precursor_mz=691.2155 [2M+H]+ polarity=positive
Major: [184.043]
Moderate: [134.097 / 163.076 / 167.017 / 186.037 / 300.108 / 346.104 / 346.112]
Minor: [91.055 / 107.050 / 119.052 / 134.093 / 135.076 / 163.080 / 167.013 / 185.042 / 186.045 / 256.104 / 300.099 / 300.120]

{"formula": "C18H19NO4S", "groups": "carboxylic acid, amide, benzene ring", "smiles": "CCC(NC(=O)c1ccc(S(C)=O)cc1)(C(=O)O)c1ccccc1", "name": "2-[(4-methanesulfinylphenyl)formamido]-2-phenylbutanoic acid", "instrument": "Bruker timsTOF Pro 2", "collision_energy": "40 eV", "ccs": "256.3"}
